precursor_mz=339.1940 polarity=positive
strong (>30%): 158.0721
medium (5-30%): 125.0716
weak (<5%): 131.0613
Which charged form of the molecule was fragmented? [M+H]+. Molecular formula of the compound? C18H22N6O. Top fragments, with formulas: 158.0721 C9H8N3+, 131.0613 C8H7N2+, 125.0716 C6H9N2O+. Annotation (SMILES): CN1CCOC(CNc2ccnc3ccncc23)C1c1ccnn1C. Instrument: Bruker timsTOF Pro 2. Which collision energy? 40 eV. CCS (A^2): 180.4.
